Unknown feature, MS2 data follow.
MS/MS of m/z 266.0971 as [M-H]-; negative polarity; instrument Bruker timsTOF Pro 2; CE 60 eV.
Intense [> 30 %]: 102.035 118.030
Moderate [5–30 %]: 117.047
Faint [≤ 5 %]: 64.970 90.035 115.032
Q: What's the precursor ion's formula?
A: C12H16N3O2S-
Q: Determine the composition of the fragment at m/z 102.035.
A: C7H4N-
Q: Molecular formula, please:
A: C12H17N3O2S
Q: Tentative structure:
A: CCCC(N)CNS(=O)(=O)c1ccc(C#N)cc1
